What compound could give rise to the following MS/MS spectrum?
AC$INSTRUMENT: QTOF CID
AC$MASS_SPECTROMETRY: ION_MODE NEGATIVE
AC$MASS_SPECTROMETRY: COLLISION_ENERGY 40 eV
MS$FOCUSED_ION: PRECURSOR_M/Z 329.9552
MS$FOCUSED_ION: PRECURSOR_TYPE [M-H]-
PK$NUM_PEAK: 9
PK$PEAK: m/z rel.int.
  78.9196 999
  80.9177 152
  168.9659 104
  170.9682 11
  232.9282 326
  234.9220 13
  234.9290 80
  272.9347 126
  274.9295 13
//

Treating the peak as [M-H]- leaves a neutral of 329.9552 + 1.0073 = 330.9625 Da.
The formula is C10H10BrN3O3S (-0.4 ppm, RDBE 7).
Working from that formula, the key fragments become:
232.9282 C7H6BrO2S-, loss of C3H3N3O
168.9659 C7H6Br-, loss of C3H3N3O3S
78.9196 Br-, loss of C10H9N3O3S; bromide
Here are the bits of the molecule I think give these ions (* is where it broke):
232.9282 *S(=O)(=O)c1cc(Br)ccc1C
168.9659 *c1cc(Br)ccc1C
Annotated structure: 5-bromo-2-methyl-N-(5-methyl-1,2,4-oxadiazol-3-yl)benzene-1-sulfonamide (C10H10BrN3O3S), Cc1nc(NS(=O)(=O)c2cc(Br)ccc2C)no1
